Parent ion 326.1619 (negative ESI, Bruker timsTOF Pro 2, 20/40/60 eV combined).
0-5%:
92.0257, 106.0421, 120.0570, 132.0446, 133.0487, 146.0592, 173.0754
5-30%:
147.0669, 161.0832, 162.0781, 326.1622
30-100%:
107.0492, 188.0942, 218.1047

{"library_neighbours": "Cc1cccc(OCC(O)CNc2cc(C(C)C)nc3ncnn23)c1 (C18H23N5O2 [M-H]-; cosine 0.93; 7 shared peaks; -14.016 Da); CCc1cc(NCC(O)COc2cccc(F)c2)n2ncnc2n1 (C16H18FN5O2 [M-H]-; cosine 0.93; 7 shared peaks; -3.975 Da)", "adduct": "[M-H]-", "formula": "C17H21N5O2", "fragments": "218.1047 C10H12N5O-; 188.0942 C9H10N5-; 162.0781 C7H8N5-; 161.0832 C8H9N4-; 147.0669 C7H7N4-; 107.0492 C7H7O-", "smiles": "c1c(CC)nc2ncnn2c1NCC(O)COc1cccc(C)c1"}
